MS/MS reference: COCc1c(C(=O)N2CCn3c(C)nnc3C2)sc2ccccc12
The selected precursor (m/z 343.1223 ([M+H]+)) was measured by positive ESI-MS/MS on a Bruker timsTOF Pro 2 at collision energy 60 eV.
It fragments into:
> 255.0477; 7.0%
> 186.0380; 20.6%
> 184.0222; 6.7%
> 175.0218; 50.4%
> 172.0260; 10.2%
> 171.0275; 10.5%
> 147.0270; 100.0%
> 140.0505; 8.1%
> 115.0549; 10.4%
> 103.0548; 10.5%
